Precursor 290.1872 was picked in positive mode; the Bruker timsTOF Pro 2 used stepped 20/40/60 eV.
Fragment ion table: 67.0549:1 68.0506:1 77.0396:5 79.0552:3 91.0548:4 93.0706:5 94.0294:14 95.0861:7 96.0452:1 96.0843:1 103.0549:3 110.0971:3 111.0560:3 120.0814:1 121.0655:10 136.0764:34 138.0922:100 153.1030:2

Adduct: [M+H]+
Formula: C16H23N3O2
Smiles: CC(C)n1cccc1C(=O)NC12CCCCC1NC(=O)C2
